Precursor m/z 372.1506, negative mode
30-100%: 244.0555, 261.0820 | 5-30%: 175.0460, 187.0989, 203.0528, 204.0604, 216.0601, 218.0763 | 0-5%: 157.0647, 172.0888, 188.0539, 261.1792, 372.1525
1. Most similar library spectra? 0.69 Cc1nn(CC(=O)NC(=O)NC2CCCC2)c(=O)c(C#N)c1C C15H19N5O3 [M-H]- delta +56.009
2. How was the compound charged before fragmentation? [M-H]-
3. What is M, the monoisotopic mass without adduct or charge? 373.1572
4. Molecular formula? C18H23N5O2S
5. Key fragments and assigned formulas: 261.0820 C12H13N4OS-; 244.0555 C12H10N3OS-; 218.0763 C11H12N3S-; 216.0601 C11H10N3S-; 204.0604 C10H10N3S-; 172.0888 C10H10N3-
6. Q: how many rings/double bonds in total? 10
7. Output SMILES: CCc1ccc(-c2nnc(SCC(=O)NC(=O)NC3CCCC3)[nH]2)cc1
8. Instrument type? Bruker timsTOF Pro 2
9. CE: stepped 20/40/60 eV
10. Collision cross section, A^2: 201.6
